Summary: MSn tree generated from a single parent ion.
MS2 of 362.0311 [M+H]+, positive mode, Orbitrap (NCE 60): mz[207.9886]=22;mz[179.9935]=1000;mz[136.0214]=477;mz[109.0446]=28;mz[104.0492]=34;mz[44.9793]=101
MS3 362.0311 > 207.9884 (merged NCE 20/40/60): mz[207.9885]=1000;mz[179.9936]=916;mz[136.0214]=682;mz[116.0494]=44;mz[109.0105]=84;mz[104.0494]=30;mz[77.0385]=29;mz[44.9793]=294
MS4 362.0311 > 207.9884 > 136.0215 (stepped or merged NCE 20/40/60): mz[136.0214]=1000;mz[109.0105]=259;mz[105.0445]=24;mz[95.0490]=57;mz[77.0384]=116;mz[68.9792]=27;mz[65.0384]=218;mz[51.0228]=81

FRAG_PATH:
C17H13FNO3S2+ -(C8H7FO2)-> C9H6NOS2+ -(C2OS)-> C7H6NS+
FORMULA: C17H12FNO3S2
SMILES: O=C(CSc1nc2ccccc2s1)OCC(=O)c1ccc(F)cc1
